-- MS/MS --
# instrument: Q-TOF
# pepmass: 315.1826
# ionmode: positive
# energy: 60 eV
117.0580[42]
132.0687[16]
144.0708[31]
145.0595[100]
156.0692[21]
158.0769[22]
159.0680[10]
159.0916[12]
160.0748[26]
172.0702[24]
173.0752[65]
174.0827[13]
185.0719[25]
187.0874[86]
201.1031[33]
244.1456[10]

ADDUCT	[M+H]+
FORMULA	C17H22N4O2
FRAGMENTS	201.1031 C12H13N2O+, 187.0874 C11H11N2O+, 185.0719 C11H9N2O+, 160.0748 C10H10NO+, 156.0692 C10H8N2+, 144.0708 C9H8N2+, 132.0687 C8H8N2+, 117.0580 C8H7N+
GROUPS	methoxy; urea; benzene ring; pyridine; piperazine
SMILES	CCNC(=O)N1CCN(c2ccnc3ccc(OC)cc23)CC1
